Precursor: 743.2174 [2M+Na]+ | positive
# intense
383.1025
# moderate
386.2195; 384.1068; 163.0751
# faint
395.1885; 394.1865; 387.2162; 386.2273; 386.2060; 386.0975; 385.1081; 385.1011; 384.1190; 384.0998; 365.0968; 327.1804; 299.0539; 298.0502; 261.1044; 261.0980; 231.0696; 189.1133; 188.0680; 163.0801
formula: C18H20N2O4S
smiles: CC(CNC(=O)C(Cc1ccccc1)NC(=O)c1cccs1)C(=O)O
instrument: Bruker timsTOF Pro 2
collision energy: 60 eV
ccs: 271.0
